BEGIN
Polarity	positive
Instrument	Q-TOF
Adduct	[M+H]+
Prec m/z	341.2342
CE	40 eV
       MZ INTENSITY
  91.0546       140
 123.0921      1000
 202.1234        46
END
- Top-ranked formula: C20H28N4O
- Write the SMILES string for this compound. Cc1nn(C)c(C)c1CNC(=O)C1CN(Cc2ccccc2)CC1C
- Molecule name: (3S,4S)-1-benzyl-4-methyl-N-[(1,3,5-trimethyl-1H-pyrazol-4-yl)methyl]pyrrolidine-3-carboxamide
